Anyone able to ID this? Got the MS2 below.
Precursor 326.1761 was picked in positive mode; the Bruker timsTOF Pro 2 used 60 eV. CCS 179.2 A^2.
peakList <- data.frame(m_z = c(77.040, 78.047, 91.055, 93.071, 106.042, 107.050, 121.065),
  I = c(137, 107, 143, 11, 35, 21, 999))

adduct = [M+H]+
formula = C20H23NO3
smiles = COc1ccc(CN(C(=O)CCc2ccccc2O)C2CC2)cc1
